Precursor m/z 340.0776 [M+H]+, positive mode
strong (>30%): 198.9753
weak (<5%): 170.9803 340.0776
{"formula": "C13H18BrN5O", "fragments": "198.9753 C8H8BrO+", "smiles": "CCCCn1nnc(NCc2cc(Br)ccc2OC)n1", "instrument": "Orbitrap ID-X", "collision_energy": "NCE 20"}
